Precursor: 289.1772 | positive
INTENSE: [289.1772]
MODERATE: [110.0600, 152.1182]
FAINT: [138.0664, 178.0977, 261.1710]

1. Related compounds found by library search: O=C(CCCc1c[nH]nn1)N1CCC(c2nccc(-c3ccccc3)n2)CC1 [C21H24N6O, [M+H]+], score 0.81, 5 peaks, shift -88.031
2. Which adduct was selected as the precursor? [M+H]+
3. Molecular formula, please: C14H20N6O
4. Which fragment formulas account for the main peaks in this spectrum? 152.1182 C8H14N3+; 110.0600 C6H8NO+
5. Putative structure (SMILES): CCn1cc(CC(=O)N2CCCC(c3ncc[nH]3)C2)nn1
6. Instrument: Orbitrap ID-X
7. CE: NCE 15
